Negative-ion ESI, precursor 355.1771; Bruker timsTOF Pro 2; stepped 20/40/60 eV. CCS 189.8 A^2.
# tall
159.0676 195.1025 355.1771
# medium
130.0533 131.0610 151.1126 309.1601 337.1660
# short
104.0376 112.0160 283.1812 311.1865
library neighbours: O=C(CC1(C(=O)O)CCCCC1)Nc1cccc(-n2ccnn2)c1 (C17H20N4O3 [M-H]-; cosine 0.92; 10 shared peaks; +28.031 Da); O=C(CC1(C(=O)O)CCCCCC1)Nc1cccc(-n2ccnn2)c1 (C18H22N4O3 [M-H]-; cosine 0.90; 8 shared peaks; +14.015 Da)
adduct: [M-H]-
formula: C19H24N4O3
precursor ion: C19H23N4O3-
smiles: CC(CC(=O)O)(C(=O)Nc1cccc(-n2ccnn2)c1)C1CCCCC1
